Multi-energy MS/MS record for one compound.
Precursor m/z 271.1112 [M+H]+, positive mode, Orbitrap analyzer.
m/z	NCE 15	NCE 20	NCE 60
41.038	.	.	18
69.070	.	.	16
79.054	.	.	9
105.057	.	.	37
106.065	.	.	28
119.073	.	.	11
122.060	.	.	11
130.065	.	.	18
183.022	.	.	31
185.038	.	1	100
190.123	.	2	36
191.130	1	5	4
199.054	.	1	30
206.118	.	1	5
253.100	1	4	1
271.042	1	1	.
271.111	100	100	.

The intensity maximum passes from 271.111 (C12H19N2O3S+) at low energy to 185.038 (C7H9N2O2S+) at high energy.
Composition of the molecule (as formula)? C12H18N2O3S
Predicted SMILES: NS(=O)(=O)c1ccc(N2CCC(CO)CC2)cc1
